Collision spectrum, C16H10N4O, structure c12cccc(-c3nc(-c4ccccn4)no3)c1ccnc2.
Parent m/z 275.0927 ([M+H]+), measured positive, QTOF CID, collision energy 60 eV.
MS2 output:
129.058 (100, C9H7N+), 128.050 (71, C9H6N+), 103.042 (6), 102.047 (35), 102.035 (5), 101.039 (39), 77.039 (12, C6H5+), 75.024 (8)
